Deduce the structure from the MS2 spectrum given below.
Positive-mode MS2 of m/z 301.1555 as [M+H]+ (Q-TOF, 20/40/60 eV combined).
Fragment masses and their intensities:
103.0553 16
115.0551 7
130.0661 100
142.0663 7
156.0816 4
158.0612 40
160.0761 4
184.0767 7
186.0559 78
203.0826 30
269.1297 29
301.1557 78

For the [M+H]+ case the neutral comes to 301.1555 - 1.0073 = 300.1482 Da.
31 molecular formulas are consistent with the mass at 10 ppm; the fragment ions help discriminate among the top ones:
C10H20N8OS +0.5 ppm, 82%
C8H22FN6O3P +2.4 ppm, 95%
C17H20N2O3 +2.8 ppm, 100%
C9H24N4O5S +4.9 ppm, 61%
C10H17FN8O2 +7.9 ppm, 85%
C17H20N2O3 was retained as the molecular formula: +2.8 ppm, RDBE 9, best fragment agreement.
How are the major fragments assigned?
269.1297 C16H17N2O2+, loss of methanol (CH4O)
203.0826 C11H11N2O2+, loss of C6H10O
186.0559 C11H8NO2+, loss of C6H13NO
158.0612 C10H8NO+, loss of C7H13NO2
130.0661 C9H8N+, loss of C8H13NO3
Assign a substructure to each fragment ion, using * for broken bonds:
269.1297 *CC1CC(NC(=O)c2c(C)c(=O)[nH]c3ccccc23)C1
203.0826 *NC(=O)c1c(C)c(=O)[nH]c2ccccc12
186.0559 *C(=O)c1c(C)c(=O)[nH]c2ccccc12
158.0612 *c1c(C)c(=O)[nH]c2ccccc12
What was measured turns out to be COCC1CC(NC(=O)c2c(C)c(=O)[nH]c3ccccc23)C1, i.e. C17H20N2O3.
